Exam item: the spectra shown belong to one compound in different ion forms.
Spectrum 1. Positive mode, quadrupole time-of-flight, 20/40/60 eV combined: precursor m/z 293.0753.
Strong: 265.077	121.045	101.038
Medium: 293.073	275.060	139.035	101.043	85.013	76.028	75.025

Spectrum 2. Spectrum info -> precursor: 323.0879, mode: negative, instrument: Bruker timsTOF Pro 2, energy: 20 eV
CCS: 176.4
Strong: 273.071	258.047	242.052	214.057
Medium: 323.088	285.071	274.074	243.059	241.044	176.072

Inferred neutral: 324.0942 from 293.0753 as [M+H-CH3OH]+, 324.0952 from 323.0879 as [M-H]-
1. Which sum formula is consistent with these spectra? C15H17FN2O3S
2. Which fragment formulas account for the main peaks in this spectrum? from the [M+H-CH3OH]+ precursor, 275.060 C14H12FN2OS+; 265.077 C13H14FN2OS+; 121.045 C8H6F+; 101.038 C8H5+
3. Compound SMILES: OCCc1csc(NC(=O)C(C)(OC)c2ccccc2F)n1
4. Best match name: 2-(2-fluorophenyl)-N-[4-(2-hydroxyethyl)-1,3-thiazol-2-yl]-2-methoxypropanamide
